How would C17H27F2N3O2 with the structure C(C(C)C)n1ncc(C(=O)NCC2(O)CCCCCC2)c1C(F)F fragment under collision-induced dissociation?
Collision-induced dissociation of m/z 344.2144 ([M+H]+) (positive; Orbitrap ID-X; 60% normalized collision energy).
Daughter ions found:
{145.0204, 100%}, {67.0539, 23%}
{122.0345, 7%}, {57.0696, 7%}
{201.0831, 5%}, {109.1008, 4%}
{55.0540, 4%}, {81.0695, 3%}
